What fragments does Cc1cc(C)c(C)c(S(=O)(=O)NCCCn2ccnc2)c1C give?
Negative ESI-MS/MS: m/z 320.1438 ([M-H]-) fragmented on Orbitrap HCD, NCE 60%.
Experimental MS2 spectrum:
63.9623 / 36
64.9701 / 45
67.0300 / 100
78.9733 / 3
91.9812 / 10
212.0757 / 3
